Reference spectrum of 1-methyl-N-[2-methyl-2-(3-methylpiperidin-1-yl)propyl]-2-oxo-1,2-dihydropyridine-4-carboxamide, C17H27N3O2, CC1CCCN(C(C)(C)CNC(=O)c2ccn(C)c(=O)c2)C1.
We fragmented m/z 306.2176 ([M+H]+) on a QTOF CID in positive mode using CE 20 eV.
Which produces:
Big peaks (over 30%): 306.2180, 207.1135 | Mid-size peaks (5 to 30%): 136.0398, 100.1123
